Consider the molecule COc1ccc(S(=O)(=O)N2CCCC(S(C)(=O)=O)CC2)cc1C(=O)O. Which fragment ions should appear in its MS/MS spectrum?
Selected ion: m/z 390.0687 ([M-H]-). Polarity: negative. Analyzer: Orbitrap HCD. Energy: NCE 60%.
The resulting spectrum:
High (> 30 %): m/z 63.962 [O2S-]	78.985 [CH3O2S-]
Mid (5–30 %): m/z 171.012 [C7H7O3S-]
Low (≤ 5 %): m/z 132.025 [C5H8O2S-]	147.048 [C6H11O2S-]
